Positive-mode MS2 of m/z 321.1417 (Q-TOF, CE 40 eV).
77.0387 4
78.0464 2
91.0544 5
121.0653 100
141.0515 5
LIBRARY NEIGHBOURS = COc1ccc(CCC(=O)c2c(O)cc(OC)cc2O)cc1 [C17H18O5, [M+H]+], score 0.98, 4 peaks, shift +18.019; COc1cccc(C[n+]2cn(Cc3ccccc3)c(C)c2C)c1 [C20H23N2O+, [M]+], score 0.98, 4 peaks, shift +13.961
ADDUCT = [M+H]+
NEUTRAL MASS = 320.1336
FORMULA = C17H18F2N2O2
PRECURSOR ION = C17H19F2N2O2+
FRAGMENTS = 141.0515 C8H7F2+; 121.0653 C8H9O+; 91.0544 C7H7+
SMILES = c1cc(C(C)NC(=O)NCc2ccc(OC)cc2)c(F)cc1F
NAME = 1-[1-(2,4-difluorophenyl)ethyl]-3-[(4-methoxyphenyl)methyl]urea
